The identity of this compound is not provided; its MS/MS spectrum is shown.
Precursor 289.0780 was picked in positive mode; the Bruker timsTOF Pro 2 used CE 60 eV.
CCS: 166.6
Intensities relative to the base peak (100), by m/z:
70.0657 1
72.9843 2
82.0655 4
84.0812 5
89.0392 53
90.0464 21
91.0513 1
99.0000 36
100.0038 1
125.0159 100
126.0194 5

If [M+H]+ is correct, the neutral compound is 289.0780 - 1.0073 = 288.0707 Da.
Taking C12H17ClN2O2S from the 53 candidates at 10 ppm (+2.8 ppm error, RDBE 5).
Diagnostic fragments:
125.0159 C7H6Cl+, loss of C5H12N2O2S; chlorobenzyl
89.0392 C7H5+, loss of C5H13ClN2O2S
84.0812 C5H10N+, loss of C7H8ClNO2S
82.0655 C5H8N+, loss of C7H10ClNO2S
Observed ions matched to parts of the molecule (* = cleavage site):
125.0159 *c1ccc(Cl)cc1C
89.0392 *c1ccc(*)c(C)c1
82.0655 *CC1CCCN1*
Taken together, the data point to Cc1cc(Cl)ccc1S(=O)(=O)N1CCCC1CN (C12H17ClN2O2S).
